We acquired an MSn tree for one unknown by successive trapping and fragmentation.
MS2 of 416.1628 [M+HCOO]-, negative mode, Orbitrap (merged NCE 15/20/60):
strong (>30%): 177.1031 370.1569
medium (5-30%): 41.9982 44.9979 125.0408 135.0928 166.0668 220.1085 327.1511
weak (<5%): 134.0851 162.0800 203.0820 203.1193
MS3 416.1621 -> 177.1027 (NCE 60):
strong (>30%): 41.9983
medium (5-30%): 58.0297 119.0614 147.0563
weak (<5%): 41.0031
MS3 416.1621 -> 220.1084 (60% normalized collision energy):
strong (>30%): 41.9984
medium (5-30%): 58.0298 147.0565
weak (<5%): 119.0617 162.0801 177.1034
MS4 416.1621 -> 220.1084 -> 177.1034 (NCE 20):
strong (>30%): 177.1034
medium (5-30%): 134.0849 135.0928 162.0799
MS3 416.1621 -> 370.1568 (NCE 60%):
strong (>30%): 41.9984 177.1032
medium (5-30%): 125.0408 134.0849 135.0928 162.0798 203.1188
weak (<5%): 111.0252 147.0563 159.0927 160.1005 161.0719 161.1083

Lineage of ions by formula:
C21H23FN3O5- -(C11H10FNO4)-> C10H13N2O-
C21H23FN3O5- -(C10H9FO3)-> C11H14N3O2- -(CHNO)-> C10H13N2O-
C21H23FN3O5- -(CH2O2)-> C20H21FN3O3-
FORMULA	C20H22FN3O3
NAME	N-(4-{[(6-fluoro-3,4-dihydro-2H-1-benzopyran-3-yl)carbamoyl]amino}-2,6-dimethylphenyl)acetamide
SMILES	CC(=O)Nc1c(C)cc(NC(=O)NC2COc3ccc(F)cc3C2)cc1C
